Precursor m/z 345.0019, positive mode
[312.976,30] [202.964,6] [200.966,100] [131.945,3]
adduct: [M+H]+
neutral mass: 343.9943
formula: C11H13BrN4O2S
smiles: O(C)Cc1csc(NC(=O)c2nn(C)c(C)c2Br)n1
name: 4-bromo-N-[4-(methoxymethyl)-1,3-thiazol-2-yl]-1,5-dimethyl-1H-pyrazole-3-carboxamide
instrument: Bruker timsTOF Pro 2
collision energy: 20/40/60 eV combined
ccs: 169.2
